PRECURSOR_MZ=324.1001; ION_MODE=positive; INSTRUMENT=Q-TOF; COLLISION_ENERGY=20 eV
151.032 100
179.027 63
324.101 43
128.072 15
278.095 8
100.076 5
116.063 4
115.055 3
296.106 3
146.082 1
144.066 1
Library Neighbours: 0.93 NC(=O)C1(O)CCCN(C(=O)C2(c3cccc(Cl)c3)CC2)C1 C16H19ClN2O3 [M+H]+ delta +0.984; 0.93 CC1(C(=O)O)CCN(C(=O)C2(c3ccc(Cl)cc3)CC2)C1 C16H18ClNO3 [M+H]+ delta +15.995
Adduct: [M+H]+
Candidate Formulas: C10H21F3NO3PS (-1.1 ppm), C16H18ClNO4 (+1.2 ppm), C9H15ClFN7O3 (+6.0 ppm); 63 CHNOPSFCl formulas within 10 ppm
Formula: C16H18ClNO4
Smiles: O=C(O)C1(O)CCCN(C(=O)C2(c3cccc(Cl)c3)CC2)C1
